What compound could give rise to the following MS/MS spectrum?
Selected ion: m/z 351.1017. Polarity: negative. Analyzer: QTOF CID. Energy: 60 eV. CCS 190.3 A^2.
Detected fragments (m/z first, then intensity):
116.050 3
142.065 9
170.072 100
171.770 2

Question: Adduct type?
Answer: [M-H]-
Question: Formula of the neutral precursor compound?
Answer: C19H17ClN4O
Question: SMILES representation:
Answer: c1c(Cl)ccc2c1N(C(=O)Cc1nnc(-c3ccccc3)n1C)CC2
